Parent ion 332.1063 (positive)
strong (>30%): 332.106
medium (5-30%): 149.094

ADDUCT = [M+H]+
CANDIDATE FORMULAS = C16H17N3O3S (-0.1 ppm), C8H19ClFN7O2S (-1.0 ppm), C9H17N9OS2 (-2.2 ppm); 33 CHNOPSFCl formulas within 5 ppm
FORMULA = C16H17N3O3S
FRAGMENTS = 149.094 C8H11N3+
NAME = N-[2-(cyclopropylmethyl)pyrimidin-5-yl]-1,3-dihydro-2-benzofuran-5-sulfonamide
SMILES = O=S(=O)(Nc1cnc(CC2CC2)nc1)c1ccc2c(c1)COC2
INSTRUMENT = Orbitrap ID-X
COLLISION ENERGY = 15% (normalized)
